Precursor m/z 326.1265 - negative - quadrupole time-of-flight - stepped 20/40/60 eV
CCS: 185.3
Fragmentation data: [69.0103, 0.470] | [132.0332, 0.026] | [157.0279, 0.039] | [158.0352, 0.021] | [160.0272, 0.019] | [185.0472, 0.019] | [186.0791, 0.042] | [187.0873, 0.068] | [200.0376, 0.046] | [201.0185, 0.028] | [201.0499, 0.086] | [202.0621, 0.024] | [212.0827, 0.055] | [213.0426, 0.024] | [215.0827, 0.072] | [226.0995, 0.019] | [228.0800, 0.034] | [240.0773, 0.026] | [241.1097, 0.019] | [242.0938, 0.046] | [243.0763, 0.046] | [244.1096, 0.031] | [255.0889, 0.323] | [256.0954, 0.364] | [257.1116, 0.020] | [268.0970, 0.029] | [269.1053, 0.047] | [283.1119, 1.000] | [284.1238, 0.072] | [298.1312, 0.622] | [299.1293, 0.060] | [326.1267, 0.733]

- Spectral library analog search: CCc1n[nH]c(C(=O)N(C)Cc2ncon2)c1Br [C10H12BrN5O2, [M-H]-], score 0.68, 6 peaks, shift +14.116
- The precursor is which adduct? [M-H]-
- Monoisotopic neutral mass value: 327.1331
- Which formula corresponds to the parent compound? C16H17N5O3
- Major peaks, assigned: 298.1312 C15H16N5O2-, 215.0827 C12H11N2O2-, 212.0827 C12H10N3O-, 187.0873 C11H11N2O-, 69.0103 C2HN2O-
- Neutral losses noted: CO (carbon monoxide) to 298.1312
- Which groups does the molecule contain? amide, benzene ring, imidazole
- Elucidated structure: c12ccc(C(=O)N(C)Cc3ncon3)cc1[nH]c(=O)n2CC1CC1
